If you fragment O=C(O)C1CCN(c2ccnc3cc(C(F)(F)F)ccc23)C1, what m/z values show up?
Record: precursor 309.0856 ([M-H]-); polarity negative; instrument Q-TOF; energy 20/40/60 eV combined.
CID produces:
(265.097,1.00)(C14H12F3N2-) (309.086,0.22)(C15H12F3N2O2-) (211.050,0.13)(C10H6F3N2-) (224.057,0.05)(C11H7F3N2-)
CCS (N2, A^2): 172.0
